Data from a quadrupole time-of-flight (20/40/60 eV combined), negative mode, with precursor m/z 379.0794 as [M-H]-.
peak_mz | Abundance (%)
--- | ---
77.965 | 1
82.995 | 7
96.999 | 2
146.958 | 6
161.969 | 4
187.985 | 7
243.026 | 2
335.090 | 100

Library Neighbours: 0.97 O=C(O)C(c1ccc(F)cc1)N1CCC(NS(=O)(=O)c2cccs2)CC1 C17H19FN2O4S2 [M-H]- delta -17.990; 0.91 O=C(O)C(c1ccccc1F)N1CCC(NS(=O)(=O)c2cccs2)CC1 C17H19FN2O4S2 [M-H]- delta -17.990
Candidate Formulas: C17H20N2O4S2 (+0.6 ppm), C13H16F3N4O4P (+1.4 ppm), C14H21O10P (-1.5 ppm), C16H13N8O2P (-8.5 ppm), C12H24ClF2N2O3PS (-9.2 ppm); 171 CHNOPSFCl formulas within 10 ppm
Formula: C17H20N2O4S2
Groups: carboxylic acid, tertiary amine, sulfonamide, benzene ring, piperidine, thiophene
Smiles: O=C(O)C(c1ccccc1)N1CCC(NS(=O)(=O)c2cccs2)CC1
